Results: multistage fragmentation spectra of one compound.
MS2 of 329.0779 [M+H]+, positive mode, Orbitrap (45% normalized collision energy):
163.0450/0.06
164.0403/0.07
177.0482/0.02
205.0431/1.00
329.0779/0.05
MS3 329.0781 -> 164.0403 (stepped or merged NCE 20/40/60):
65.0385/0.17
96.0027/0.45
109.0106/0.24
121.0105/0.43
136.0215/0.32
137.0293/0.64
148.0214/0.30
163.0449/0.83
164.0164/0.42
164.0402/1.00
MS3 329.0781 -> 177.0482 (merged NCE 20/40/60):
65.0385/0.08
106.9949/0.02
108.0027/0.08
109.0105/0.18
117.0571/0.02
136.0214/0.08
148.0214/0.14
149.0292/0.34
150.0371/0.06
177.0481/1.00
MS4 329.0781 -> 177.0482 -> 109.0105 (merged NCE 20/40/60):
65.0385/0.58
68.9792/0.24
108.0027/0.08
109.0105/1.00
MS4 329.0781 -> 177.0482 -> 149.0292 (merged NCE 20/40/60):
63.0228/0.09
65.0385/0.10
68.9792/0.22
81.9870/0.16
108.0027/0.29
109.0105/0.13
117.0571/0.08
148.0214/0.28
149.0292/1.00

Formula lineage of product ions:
C17H17N2OS2+ -(C9H9OS)-> C8H8N2S+
C17H17N2OS2+ -(C8H8OS)-> C9H9N2S+ -(C3H4N2)-> C6H5S+
C17H17N2OS2+ -(C8H8OS)-> C9H9N2S+ -(CH2N)-> C8H7NS+
Q: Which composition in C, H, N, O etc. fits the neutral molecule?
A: C17H16N2OS2
Q: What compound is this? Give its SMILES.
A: Cc1ccc(SCC(=O)Nc2ccc3nc(C)sc3c2)cc1
